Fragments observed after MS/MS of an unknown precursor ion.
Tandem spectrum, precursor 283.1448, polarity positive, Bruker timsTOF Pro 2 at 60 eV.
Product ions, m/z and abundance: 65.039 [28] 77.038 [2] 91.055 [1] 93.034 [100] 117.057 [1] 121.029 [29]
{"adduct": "[M+H]+", "formula": "C17H18N2O2", "name": "3-[3-(phenylamino)pyrrolidine-1-carbonyl]phenol", "smiles": "O=C(c1cccc(O)c1)N1CCC(Nc2ccccc2)C1"}
